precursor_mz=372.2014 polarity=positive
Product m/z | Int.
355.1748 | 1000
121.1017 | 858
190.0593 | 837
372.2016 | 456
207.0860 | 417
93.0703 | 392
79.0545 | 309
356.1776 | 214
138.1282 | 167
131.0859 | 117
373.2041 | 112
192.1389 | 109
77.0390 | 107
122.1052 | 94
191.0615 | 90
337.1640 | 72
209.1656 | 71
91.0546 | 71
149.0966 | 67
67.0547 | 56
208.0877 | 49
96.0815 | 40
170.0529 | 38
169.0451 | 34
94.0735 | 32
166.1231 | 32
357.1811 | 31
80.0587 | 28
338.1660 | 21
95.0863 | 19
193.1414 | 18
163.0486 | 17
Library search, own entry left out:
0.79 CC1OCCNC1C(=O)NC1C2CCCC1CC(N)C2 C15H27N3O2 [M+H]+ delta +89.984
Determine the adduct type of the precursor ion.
[M+H]+
Candidate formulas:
C14H26ClN9O (-2.0 ppm), C15H29F3N3O2P (-2.2 ppm), C17H24F3N5O (+2.2 ppm), C16H32Cl2FN3O (+9.4 ppm); 48 CHNOPSFCl formulas within 10 ppm
Which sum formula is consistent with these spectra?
C17H24F3N5O
Fragment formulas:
355.1748 C17H22F3N4O+; 207.0860 C7H10F3N4+; 190.0593 C7H7F3N3+; 121.1017 C9H13+; 93.0703 C7H9+
Groups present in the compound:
amide; primary amine; pyrimidine; trifluoromethyl
Suggested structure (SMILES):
c1cc(C(F)(F)F)nc(NCCNC(=O)C2CC3CCCC(C2)C3N)n1
Instrument:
Bruker timsTOF Pro 2
Which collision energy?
stepped 20/40/60 eV
Collision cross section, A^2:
192.5
